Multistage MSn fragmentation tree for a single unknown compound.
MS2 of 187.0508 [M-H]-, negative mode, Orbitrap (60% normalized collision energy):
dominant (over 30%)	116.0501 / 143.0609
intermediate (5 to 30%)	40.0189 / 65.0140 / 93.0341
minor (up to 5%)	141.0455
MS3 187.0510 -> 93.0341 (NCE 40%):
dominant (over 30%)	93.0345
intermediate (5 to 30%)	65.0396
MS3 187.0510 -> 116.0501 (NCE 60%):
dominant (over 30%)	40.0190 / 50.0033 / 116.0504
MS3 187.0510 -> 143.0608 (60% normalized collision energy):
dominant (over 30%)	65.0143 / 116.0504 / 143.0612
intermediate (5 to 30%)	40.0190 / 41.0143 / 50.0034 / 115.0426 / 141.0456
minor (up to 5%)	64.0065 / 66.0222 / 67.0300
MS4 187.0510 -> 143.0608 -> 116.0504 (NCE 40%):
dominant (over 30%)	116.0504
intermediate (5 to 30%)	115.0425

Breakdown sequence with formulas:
C10H7N2O2- -(C4H2N2O)-> C6H5O-
C10H7N2O2- -(CO2)-> C9H7N2- -(CHN)-> C8H6N-
Formula: C10H8N2O2
Name: 4-(1H-Imidazol-4-yl)benzoic Acid
Smiles: O=C(O)c1ccc(-c2cnc[nH]2)cc1
